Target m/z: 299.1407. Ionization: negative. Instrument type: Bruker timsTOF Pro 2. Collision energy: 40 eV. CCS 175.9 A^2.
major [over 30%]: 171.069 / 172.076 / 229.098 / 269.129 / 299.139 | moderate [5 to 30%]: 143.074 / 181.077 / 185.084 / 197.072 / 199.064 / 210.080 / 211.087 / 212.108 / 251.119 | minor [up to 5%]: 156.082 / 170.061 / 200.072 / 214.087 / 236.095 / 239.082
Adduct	[M-H]-
Precursor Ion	C17H19N2O3-
Formula	C17H20N2O3
Rdbe	9
Groups	amide, phenol, benzene ring, pyridine
Smiles	Cc1cc(C)c2ncc(C(=O)N(C)C3CCOC3)c(O)c2c1
